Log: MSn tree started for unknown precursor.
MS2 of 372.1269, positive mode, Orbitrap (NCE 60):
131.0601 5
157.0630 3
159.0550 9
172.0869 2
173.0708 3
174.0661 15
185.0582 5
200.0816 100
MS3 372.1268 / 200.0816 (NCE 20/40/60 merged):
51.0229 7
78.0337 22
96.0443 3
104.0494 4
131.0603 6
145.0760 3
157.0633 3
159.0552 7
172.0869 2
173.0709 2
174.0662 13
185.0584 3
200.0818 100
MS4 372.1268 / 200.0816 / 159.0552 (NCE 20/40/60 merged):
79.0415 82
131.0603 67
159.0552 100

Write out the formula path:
C18H16F2N5O2+, minus C7H6F2N2O gives C11H10N3O+, minus C2H3N gives C9H7N2O+
adduct: [M+H]+
formula: C18H15F2N5O2
smiles: O=C(NCCn1nc(-c2cccnc2)ccc1=O)Nc1ccc(F)cc1F
